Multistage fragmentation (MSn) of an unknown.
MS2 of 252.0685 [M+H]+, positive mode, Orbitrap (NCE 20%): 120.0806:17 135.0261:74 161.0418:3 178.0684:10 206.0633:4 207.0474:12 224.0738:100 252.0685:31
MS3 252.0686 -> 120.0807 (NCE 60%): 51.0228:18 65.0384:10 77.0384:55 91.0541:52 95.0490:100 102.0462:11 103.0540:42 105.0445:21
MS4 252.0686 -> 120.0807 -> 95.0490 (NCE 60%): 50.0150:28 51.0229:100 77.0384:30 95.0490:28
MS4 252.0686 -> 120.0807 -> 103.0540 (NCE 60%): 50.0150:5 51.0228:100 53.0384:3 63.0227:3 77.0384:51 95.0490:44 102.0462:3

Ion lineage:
C12H14NO3S+ -(C4H4O3S)-> C8H10N+ -(H3N)-> C8H7+
What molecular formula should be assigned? C12H13NO3S
What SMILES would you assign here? C1(Cc2ccccc2)SCC(C(=O)O)NC1=O
What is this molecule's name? 6-benzyl-5-oxothiomorpholine-3-carboxylic acid
